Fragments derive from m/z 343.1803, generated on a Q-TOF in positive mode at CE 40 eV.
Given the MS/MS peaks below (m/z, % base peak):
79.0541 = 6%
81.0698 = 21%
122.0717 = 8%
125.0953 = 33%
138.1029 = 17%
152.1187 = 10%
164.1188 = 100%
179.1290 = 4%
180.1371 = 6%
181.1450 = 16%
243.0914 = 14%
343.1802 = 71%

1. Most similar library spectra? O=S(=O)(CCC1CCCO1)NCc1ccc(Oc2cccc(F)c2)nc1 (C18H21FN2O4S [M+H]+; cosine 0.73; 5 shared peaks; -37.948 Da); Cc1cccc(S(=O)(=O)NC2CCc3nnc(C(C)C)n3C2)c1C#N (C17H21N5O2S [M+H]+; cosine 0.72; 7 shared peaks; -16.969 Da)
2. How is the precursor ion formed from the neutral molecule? [M+H]+
3. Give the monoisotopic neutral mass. 342.1726
4. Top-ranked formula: C15H26N4O3S
5. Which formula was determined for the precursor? C15H27N4O3S+
6. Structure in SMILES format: CC(C)c1nnc2n1CC(NS(=O)(=O)CC1CCCCO1)CC2
